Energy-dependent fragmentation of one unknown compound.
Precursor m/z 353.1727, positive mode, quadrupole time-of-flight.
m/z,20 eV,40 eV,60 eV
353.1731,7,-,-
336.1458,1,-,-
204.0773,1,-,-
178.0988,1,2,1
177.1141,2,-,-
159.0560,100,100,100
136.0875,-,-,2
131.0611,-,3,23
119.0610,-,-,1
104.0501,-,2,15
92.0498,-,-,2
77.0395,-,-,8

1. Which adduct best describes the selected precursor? [M+H]+
2. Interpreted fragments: 159.0560 C9H7N2O+; 131.0611 C8H7N2+; 104.0501 C7H6N+
3. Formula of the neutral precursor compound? C18H20N6O2
4. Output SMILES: Cc1ccn2ncc(C(=O)NC3CCC(=O)NC3c3ccnn3C)c2c1
